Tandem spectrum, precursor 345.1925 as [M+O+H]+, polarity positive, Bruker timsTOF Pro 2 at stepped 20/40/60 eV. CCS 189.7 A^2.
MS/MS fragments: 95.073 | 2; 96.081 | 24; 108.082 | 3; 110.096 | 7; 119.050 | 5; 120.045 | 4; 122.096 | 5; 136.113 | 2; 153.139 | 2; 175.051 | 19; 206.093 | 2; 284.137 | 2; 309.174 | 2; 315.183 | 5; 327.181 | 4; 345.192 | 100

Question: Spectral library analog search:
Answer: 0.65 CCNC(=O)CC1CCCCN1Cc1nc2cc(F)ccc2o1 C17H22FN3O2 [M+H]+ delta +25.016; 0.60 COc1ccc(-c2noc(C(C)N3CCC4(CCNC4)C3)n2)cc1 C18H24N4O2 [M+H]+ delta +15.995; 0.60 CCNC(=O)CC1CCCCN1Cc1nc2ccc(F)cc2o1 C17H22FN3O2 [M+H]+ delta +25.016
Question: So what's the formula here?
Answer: C18H24N4O2
Question: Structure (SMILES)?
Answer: Cc1ccc(-c2cc(C(=O)N3CCCC4(CCN(C)C4)C3)[nH]n2)o1
